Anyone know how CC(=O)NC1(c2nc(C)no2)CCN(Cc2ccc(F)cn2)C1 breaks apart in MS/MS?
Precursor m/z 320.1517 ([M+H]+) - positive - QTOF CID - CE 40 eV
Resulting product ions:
83.0266 18
83.0617 16 C4H7N2+
84.0693 46 C4H8N2+
98.0610 5 C5H8NO+
110.0416 100 C6H5FN+
112.0556 10 C6H7FN+
126.0797 51
139.0676 27 C7H8FN2+
140.0825 8
150.0685 5
151.0732 14
164.0824 15
165.0832 23 C9H10FN2+
177.0834 32 C10H10FN2+
194.1095 13 C10H13FN3+
205.0781 17 C11H10FN2O+
218.1103 13 C12H13FN3+
236.1206 12 C12H15FN3O+
261.1155 11 C13H14FN4O+
278.1422 13 C13H17FN5O+
